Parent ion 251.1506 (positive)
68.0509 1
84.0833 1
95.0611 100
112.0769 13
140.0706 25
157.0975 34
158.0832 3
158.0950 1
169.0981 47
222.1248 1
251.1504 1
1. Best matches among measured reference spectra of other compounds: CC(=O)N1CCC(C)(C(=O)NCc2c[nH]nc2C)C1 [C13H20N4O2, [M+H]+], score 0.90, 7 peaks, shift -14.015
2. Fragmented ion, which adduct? [M+H]+
3. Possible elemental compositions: C12H18N4O2 (+1.4 ppm), C9H19FN4O3 (-3.2 ppm), C11H22O6 (+6.7 ppm); 7 CHNOPSFCl formulas within 10 ppm
4. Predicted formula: C12H18N4O2
5. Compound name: 3-methyl-N-[(3-methyl-1H-pyrazol-4-yl)methyl]-2-oxopiperidine-3-carboxamide
6. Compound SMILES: Cc1n[nH]cc1CNC(=O)C1(C)CCCNC1=O
7. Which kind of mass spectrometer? Bruker timsTOF Pro 2
8. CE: 20 eV
9. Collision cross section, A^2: 159.5
